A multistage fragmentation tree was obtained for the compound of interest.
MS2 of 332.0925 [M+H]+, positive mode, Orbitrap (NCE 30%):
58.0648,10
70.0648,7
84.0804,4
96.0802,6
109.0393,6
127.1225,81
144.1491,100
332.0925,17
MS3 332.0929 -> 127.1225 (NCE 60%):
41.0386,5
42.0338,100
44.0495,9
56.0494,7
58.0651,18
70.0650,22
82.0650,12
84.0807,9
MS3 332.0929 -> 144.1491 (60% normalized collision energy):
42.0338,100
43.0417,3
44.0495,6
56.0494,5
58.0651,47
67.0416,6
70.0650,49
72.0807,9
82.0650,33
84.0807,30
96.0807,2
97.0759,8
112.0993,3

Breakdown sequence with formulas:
C14H20Cl2N3O2+ -(C7H5Cl2NO2)-> C7H15N2+
C14H20Cl2N3O2+ -(C7H2Cl2O2)-> C7H18N3+
FORMULA: C14H19Cl2N3O2
SMILES: CN1CCN(C)C(CNC(=O)c2c(O)cc(Cl)cc2Cl)C1
